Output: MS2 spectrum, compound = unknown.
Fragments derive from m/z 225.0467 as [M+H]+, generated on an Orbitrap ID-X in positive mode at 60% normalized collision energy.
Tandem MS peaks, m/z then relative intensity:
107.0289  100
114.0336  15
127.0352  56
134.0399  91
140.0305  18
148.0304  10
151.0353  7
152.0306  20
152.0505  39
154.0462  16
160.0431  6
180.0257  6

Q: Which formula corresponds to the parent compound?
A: C10H6F2N2O2
Q: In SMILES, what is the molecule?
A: O=C(O)c1cn[nH]c1-c1c(F)cccc1F
Q: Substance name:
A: 3-(2,6-difluorophenyl)-1H-pyrazole-4-carboxylic acid
